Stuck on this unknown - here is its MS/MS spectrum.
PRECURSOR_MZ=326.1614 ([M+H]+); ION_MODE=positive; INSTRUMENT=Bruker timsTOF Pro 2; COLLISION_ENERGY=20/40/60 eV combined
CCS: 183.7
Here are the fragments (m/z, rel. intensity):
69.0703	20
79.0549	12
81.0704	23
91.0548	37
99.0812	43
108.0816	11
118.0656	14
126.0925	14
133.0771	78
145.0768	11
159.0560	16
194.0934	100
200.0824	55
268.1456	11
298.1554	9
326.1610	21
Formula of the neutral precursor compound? C17H19N5O2. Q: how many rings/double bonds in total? 11. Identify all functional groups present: benzene ring. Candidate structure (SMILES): CCC1(Cn2cc(-c3nc(-c4ccc(C)cc4)no3)nn2)COC1. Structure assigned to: 5-{1-[(3-ethyloxetan-3-yl)methyl]-1H-1,2,3-triazol-4-yl}-3-(4-methylphenyl)-1,2,4-oxadiazole.
